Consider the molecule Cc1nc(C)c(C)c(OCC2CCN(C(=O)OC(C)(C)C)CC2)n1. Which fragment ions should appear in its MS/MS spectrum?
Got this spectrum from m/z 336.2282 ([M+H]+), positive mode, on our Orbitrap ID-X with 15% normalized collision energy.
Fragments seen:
strong (>30%): 142.0868 [C7H12NO2+]
medium (5-30%): 98.0966 [C6H12N+] 139.0871 [C7H11N2O+]
weak (<5%): 198.1497 [C11H20NO2+] 336.2301 [C18H30N3O3+]
